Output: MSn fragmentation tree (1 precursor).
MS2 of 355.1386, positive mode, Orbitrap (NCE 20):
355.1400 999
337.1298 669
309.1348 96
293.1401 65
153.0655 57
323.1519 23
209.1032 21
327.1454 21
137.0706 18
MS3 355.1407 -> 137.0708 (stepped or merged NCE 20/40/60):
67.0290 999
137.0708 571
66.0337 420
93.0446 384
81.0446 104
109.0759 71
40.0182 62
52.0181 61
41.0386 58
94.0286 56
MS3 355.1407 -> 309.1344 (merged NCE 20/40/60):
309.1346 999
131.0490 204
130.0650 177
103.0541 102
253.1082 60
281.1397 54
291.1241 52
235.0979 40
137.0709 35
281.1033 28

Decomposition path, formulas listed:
C16H18F3N4O2+ -(CH2O2)-> C15H16F3N4+
adduct	[M+NH4]+
formula	C16H14F3N3O2
smiles	c1ccc2c(c1)CN(C(=O)C(C)n1nc(C(F)(F)F)ccc1=O)C2
